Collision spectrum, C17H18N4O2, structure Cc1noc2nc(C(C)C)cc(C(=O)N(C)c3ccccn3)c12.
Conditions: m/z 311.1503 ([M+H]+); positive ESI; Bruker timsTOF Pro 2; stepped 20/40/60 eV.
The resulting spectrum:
MZ = 311.151 | relInt = 1.00 | id = C17H19N4O2+
MZ = 296.127 | relInt = 0.05 | id = C16H16N4O2+
MZ = 295.119 | relInt = 0.07 | id = C16H15N4O2+
MZ = 283.156 | relInt = 0.10 | id = C16H19N4O+
MZ = 281.104 | relInt = 0.09 | id = C15H13N4O2+
MZ = 280.108 | relInt = 0.04 | id = C16H14N3O2+
MZ = 267.124 | relInt = 0.06 | id = C15H15N4O+
MZ = 240.114 | relInt = 0.09
MZ = 224.083 | relInt = 0.05
MZ = 218.095 | relInt = 0.04
MZ = 217.098 | relInt = 0.04 | id = C12H13N2O2+
MZ = 207.113 | relInt = 0.06
MZ = 205.098 | relInt = 0.10 | id = C11H13N2O2+
MZ = 147.056 | relInt = 0.06
MZ = 121.076 | relInt = 0.08
MZ = 78.034 | relInt = 0.07 | id = C5H4N+
